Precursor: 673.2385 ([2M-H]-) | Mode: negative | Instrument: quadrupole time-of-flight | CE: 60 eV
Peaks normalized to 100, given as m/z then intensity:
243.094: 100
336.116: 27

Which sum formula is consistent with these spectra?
C19H16FN3O2
Which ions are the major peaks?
243.094 C14H12FN2O-
rdbe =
13
Which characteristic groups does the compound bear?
amide, benzene ring, aryl fluoride
Molecular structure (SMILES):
O=C(Nc1ccc(F)cc1)c1ccc(CNC(=O)c2ccc[nH]2)cc1
Which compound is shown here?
N-({4-[(4-fluorophenyl)carbamoyl]phenyl}methyl)-1H-pyrrole-2-carboxamide
